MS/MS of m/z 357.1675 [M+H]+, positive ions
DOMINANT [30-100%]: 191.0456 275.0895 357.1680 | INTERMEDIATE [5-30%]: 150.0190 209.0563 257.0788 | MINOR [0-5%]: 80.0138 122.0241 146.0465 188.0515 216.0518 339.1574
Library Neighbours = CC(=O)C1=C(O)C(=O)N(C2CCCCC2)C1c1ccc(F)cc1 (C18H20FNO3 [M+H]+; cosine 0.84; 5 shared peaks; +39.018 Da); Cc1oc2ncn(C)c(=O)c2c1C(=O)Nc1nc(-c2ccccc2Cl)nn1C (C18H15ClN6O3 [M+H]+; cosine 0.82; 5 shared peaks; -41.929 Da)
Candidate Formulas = C17H20N6O3 (+1.5 ppm), C17H23ClF2N4 (+6.4 ppm), C13H26ClFN4O4 (-6.8 ppm); 67 CHNOPSFCl formulas within 10 ppm
Formula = C17H20N6O3
Precursor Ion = C17H21N6O3+
Rdbe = 11
Groups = amide; furan; pyrimidine
Smiles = Cc1oc2ncn(C)c(=O)c2c1C(=O)Nc1ncn(C2CCCCC2)n1
Instrument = Bruker timsTOF Pro 2
Collision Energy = 20/40/60 eV combined
Ccs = 187.5
